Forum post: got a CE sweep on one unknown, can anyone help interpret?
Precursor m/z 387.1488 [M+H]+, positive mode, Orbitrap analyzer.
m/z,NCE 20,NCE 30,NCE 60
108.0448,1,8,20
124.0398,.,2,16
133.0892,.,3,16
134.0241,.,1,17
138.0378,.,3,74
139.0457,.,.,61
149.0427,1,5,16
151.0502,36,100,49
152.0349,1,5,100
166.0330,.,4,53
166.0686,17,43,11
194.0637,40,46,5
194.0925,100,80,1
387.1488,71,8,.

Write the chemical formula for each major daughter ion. 194.0925 C9H12N3O2+, 194.0637 C10H12NOS+, 166.0686 C9H12NS+, 166.0330 C8H8NOS+, 151.0502 C7H7N2O2+, 149.0427 C9H9S+, 139.0457 C7H9NS+, 138.0378 C7H8NS+. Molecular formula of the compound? C19H22N4O3S. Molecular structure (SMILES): Cc1nc(C2CCC2)sc1CC(=O)N1CC2CC1C2c1ocnc1C(N)=O.
